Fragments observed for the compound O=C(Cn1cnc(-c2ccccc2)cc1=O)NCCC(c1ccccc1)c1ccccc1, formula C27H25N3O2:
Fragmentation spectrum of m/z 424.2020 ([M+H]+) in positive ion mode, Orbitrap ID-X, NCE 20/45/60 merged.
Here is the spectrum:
- ABUNDANT: 55.018, 173.071, 213.066, 424.202
- LESS ABUNDANT: 91.054, 103.054, 117.070, 146.060, 185.071, 203.081
- LOW ABUNDANCE: 96.080, 104.049, 167.085, 179.086, 181.101, 187.087
